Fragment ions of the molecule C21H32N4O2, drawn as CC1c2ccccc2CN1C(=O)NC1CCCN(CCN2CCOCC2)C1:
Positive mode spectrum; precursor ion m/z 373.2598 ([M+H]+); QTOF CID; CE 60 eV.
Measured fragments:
m/z 70.0653: 14 / m/z 82.0653: 9 / m/z 84.0810: 13 / m/z 86.0967: 3 / m/z 91.0545: 7 / m/z 110.0968: 25 / m/z 114.0916: 100 / m/z 115.0546: 20 / m/z 117.0701: 90 / m/z 125.0710: 4 / m/z 153.1027: 74 / m/z 243.1488: 6.
